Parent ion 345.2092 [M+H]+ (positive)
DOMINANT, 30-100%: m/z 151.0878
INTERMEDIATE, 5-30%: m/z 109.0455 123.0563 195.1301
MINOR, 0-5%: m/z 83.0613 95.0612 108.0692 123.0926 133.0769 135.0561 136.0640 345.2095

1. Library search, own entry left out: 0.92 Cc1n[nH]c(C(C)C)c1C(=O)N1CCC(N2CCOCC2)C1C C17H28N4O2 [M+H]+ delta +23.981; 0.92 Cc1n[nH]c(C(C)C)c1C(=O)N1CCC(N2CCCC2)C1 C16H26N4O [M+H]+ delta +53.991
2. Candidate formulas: C19H25FN4O (+2.0 ppm), C17H30FN2O2P (-2.8 ppm), C16H29FN4OS (-7.8 ppm), C18H33ClN2S (-9.8 ppm); 33 CHNOPSFCl formulas within 10 ppm
3. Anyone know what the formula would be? C19H25FN4O
4. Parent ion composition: C19H26FN4O+
5. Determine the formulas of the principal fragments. 195.1301 C11H16FN2+; 151.0878 C8H11N2O+; 109.0455 C7H6F+
6. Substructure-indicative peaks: 109.0455 = fluorobenzyl
7. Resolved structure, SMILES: Cc1n[nH]c(C(C)C)c1C(=O)N1CCN(Cc2cccc(F)c2)CC1
8. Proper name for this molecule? 1-[(3-fluorophenyl)methyl]-4-[3-methyl-5-(propan-2-yl)-1H-pyrazole-4-carbonyl]piperazine
9. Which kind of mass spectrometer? Bruker timsTOF Pro 2
10. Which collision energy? 20/40/60 eV combined
11. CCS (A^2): 188.8
